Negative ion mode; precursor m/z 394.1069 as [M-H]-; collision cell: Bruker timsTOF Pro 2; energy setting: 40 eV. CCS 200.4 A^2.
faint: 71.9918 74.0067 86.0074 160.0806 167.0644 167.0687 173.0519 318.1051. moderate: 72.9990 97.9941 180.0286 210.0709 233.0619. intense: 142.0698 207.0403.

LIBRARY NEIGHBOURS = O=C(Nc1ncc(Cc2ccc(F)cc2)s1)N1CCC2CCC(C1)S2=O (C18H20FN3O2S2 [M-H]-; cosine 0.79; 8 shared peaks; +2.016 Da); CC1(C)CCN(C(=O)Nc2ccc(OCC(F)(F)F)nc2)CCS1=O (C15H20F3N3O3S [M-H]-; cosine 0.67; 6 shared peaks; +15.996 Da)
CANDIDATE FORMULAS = C14H19F2N3O8 (+0.4 ppm), C18H22FN3O2S2 (+1.1 ppm), C15H23F2N3O3S2 (-1.8 ppm), C12H27ClFN3O4S2 (+6.6 ppm), C12H23Cl2N9S (-8.2 ppm); 155 CHNOPSFCl formulas within 10 ppm
FORMULA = C18H22FN3O2S2
FRAGMENTS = 210.0709 C9H12N3OS-; 207.0403 C10H8FN2S-; 142.0698 C7H12NS-; 97.9941 C3H2N2S-; 72.9990 C2H3NS-
GROUPS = urea, benzene ring, thiazole, aryl fluoride
SMILES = C(c1ccc(F)cc1)c1cnc(NC(=O)N2CCS(=O)C(C)(C)CC2)s1
